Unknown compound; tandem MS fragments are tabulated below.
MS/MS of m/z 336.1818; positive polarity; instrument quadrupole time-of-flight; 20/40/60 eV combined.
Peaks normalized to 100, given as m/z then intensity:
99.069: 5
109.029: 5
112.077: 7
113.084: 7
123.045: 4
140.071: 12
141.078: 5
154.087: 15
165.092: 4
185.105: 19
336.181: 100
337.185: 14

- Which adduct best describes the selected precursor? [M+H]+
- Identify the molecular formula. C18H25NO5
- Which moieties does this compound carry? amide, benzene ring, morpholine
- Propose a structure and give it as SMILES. CCCOc1ccc(OCC(=O)N2CCOCC23CCOC3)cc1
